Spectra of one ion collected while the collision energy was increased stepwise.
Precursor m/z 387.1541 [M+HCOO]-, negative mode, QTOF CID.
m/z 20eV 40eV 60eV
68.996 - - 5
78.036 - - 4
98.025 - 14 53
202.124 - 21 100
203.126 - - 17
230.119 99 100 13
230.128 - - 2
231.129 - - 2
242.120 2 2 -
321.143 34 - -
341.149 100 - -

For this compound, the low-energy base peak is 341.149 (C17H20F3N2O2-) and the high-energy base peak is 202.124 (C13H16NO-).
FRAGMENTS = 341.149 C17H20F3N2O2-; 230.119 C14H16NO2-; 202.124 C13H16NO-; 98.025 C4H4NO2-
FORMULA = C17H21F3N2O2
SMILES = C1C(=O)N(CC(F)(F)F)CC1C(=O)NC(C)CCc1ccccc1
